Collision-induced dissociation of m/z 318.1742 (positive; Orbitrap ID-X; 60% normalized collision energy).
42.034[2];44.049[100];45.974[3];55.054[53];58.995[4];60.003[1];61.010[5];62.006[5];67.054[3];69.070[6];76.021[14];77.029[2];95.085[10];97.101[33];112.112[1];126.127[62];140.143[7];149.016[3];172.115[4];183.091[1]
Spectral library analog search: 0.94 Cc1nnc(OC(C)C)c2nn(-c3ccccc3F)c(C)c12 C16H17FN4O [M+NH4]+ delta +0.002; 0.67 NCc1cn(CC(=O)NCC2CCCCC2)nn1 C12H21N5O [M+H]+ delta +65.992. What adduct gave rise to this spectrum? [M+H]+. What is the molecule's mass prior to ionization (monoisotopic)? 317.1674. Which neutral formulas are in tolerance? C16H23N5S (-1.6 ppm), C13H21F2N5O2 (+1.9 ppm), C17H29Cl2N (-2.5 ppm), C18H24ClN3 (+3.3 ppm); 11 CHNOPSFCl formulas within 5 ppm. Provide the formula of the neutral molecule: C16H23N5S. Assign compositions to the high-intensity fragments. 126.127 C8H16N+, 55.054 C4H7+, 44.049 C2H6N+. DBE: 8. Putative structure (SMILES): c1ccc(-n2nnnc2SCCNCC2CCCCC2)cc1.
